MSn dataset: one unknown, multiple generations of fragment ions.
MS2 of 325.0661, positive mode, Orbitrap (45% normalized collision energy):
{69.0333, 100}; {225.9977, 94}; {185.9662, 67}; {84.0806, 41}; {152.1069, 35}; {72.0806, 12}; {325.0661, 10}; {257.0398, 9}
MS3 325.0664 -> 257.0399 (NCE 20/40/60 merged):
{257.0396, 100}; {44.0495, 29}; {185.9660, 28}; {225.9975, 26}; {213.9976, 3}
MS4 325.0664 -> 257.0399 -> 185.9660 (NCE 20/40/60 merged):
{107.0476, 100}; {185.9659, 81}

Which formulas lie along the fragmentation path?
C13H18BrN4O+ -(C4H4O)-> C9H14BrN4+ -(C4H9N)-> C5H5BrN3+
- Which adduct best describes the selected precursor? [M+H]+
- Formula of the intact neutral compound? C13H17BrN4O
- Identify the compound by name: N-{[1-(5-bromopyrimidin-2-yl)azetidin-3-yl]methyl}-N-methylcyclopropanecarboxamide
- Resolved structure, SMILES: CN(CC1CN(c2ncc(Br)cn2)C1)C(=O)C1CC1
